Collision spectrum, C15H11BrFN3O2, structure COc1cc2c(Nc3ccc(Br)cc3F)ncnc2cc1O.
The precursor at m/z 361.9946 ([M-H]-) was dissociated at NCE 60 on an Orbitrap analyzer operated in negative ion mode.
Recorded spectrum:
peak|ProductMz|Intensity
1|326.964|156
2|298.969|97
3|297.961|27
4|247.038|81
5|219.043|35
6|78.918|1000
